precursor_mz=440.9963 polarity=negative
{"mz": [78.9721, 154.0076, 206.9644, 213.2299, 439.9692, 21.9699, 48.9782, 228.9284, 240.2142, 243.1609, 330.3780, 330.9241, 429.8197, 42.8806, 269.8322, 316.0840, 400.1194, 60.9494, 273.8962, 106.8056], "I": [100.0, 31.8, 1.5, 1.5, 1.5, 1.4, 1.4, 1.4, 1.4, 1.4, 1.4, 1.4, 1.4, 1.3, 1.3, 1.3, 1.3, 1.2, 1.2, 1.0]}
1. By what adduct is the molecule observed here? [M-H]-
2. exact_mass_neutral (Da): 442.0036
3. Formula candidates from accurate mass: C15H14ClF3N2O4S2 (0.0 ppm), C15H11ClF4N2O5S (+5.1 ppm), C25H6F3O3P (+6.6 ppm), C10H14ClF3N4O6S2 (+9.1 ppm); 386 CHNOPSFCl formulas within 10 ppm
4. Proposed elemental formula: C15H14ClF3N2O4S2
5. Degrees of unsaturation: 8
6. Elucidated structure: NS(=O)(=O)c1ccc(CCNS(=O)(=O)c2ccc(Cl)cc2C(F)(F)F)cc1
7. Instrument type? Bruker timsTOF Pro 2
8. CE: 60 eV
9. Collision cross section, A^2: 192.4
